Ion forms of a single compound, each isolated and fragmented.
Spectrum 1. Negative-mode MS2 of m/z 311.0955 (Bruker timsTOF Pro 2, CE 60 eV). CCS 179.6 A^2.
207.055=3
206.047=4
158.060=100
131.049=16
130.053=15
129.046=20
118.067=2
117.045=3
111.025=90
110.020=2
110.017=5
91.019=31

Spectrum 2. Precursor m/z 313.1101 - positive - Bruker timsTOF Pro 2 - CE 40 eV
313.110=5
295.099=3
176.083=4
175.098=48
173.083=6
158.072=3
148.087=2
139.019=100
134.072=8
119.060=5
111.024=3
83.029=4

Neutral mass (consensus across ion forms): 312.1028 from 311.0955 as [M-H]-; 312.1028 from 313.1101 as [M+H]+
1. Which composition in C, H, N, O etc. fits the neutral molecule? C16H13FN4O2
2. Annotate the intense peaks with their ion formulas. from the [M+H]+ precursor, 173.083 C9H9N4+, 139.019 C7H4FO2+, 111.024 C6H4FO+, 83.029 C5H4F+
3. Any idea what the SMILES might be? Cn1cnc(-c2ccc(NC(=O)c3ccc(O)cc3F)cc2)n1
